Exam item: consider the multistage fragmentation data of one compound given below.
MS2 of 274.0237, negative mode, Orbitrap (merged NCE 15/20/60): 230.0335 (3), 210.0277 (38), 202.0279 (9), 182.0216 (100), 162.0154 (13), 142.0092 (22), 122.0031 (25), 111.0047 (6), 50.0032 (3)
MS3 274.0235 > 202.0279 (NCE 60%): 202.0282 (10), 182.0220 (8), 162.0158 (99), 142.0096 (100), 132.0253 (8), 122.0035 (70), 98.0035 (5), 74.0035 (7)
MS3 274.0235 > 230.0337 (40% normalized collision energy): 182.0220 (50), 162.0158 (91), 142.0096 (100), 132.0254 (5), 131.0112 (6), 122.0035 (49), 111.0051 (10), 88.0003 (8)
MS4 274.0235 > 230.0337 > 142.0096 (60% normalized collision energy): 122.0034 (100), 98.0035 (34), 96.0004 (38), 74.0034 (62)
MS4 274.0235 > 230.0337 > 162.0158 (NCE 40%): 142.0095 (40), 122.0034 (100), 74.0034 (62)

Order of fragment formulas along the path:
C10H4F4N3O2- -(CO2)-> C9H4F4N3-
ADDUCT: [M-H]-
FORMULA: C10H5F4N3O2
SMILES: c1(C(F)(F)F)c(C(=O)O)nnn1-c1ccccc1F
